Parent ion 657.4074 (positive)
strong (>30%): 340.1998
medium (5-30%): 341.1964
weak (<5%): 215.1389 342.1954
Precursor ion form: [2M+Na]+. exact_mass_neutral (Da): 317.2103. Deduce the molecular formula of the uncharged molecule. C18H27N3O2. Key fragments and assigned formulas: 340.1998 C18H27N3NaO2+. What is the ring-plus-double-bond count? 7. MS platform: Bruker timsTOF Pro 2. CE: 40 eV. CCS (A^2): 261.8.
